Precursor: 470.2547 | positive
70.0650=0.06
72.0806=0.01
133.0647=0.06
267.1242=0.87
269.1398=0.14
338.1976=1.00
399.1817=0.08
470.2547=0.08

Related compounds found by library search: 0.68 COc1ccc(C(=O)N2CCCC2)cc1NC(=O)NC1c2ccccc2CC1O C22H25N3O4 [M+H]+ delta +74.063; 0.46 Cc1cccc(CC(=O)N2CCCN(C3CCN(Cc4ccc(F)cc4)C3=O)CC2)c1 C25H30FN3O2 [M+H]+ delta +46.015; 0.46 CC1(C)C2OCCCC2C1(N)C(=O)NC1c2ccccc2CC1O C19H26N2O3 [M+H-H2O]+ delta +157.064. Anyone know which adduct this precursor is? [M+H]+. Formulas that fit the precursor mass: C28H31N5O2 (-0.7 ppm), C17H33F2N7O6 (+3.0 ppm), C19H37ClF5N3O2 (-4.3 ppm); 57 CHNOPSFCl formulas within 5 ppm. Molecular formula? C28H31N5O2. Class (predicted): Organoheterocyclic compounds > Pyrrolopyrimidines. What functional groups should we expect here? lactam, phenol, tertiary amine, aniline nitrogen, benzene ring, pyrrolidine, pyrimidine. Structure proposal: CC1(C)C(=O)N(C2CCc3c(O)cccc32)c2nc(Nc3cccc(CN4CCCC4)c3)ncc21. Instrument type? Orbitrap ID-X. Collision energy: NCE 30%.
